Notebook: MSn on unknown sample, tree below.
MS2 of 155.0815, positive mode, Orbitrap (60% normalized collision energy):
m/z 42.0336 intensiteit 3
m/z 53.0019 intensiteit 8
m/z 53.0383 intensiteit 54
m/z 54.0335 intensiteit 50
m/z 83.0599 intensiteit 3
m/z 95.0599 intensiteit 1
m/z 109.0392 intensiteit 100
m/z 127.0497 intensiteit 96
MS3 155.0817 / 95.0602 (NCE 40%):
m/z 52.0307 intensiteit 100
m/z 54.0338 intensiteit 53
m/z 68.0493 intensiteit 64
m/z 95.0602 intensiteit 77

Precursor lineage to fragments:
C7H11N2O2+, minus C2H4O2 gives C5H7N2+
What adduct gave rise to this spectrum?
[M+H]+
Neutral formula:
C7H10N2O2
Propose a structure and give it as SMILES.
CCn1nc(C)cc1C(=O)O
